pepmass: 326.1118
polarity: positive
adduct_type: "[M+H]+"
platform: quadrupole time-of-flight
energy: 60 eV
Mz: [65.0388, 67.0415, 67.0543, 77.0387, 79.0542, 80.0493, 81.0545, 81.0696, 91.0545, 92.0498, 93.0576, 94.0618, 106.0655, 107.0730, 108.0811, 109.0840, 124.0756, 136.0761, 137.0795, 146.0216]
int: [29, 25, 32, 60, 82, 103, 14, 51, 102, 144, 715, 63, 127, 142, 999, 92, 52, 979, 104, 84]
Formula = C15H14F3N3O2
Precursor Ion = C15H15F3N3O2+
Groups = amide; pyridine; trifluoromethyl
Smiles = Cc1cc(C)c(CNC(=O)c2ccc(C(F)(F)F)cn2)c(=O)[nH]1
